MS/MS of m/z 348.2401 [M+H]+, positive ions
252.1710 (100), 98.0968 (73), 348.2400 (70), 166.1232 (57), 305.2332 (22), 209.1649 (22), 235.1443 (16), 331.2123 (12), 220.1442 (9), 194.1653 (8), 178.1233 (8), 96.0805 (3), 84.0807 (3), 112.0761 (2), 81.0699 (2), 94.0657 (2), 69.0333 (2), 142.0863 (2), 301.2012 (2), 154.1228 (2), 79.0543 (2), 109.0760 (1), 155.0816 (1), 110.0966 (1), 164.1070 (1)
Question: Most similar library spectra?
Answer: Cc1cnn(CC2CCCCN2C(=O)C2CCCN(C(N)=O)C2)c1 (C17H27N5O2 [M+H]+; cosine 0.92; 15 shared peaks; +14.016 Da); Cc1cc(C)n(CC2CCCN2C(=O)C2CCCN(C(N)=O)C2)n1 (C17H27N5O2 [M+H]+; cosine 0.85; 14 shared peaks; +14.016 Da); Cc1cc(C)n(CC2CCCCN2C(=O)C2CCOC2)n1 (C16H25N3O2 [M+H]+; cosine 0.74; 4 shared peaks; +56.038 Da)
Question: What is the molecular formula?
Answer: C18H29N5O2
Question: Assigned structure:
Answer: Cc1cc(C)n(CC2CCCCN2C(=O)C2CCCN(C(N)=O)C2)n1
Question: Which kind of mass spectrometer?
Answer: Bruker timsTOF Pro 2
Question: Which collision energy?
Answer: stepped 20/40/60 eV
Question: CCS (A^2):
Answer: 177.2
